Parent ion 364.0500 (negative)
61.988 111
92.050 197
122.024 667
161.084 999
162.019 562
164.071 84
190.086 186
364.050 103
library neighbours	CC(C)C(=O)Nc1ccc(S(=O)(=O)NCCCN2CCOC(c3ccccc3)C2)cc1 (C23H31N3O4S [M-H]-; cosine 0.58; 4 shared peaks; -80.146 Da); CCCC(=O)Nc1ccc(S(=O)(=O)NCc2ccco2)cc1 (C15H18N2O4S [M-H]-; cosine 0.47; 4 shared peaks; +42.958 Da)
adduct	[M-H]-
formula	C18H17Cl2NO3
name	3,4-dichlorobenzyl 3-(isobutyrylamino)benzoate
smiles	CC(C)C(=O)Nc1cccc(C(=O)OCc2ccc(Cl)c(Cl)c2)c1
instrument	Orbitrap ID-X
collision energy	NCE 45%
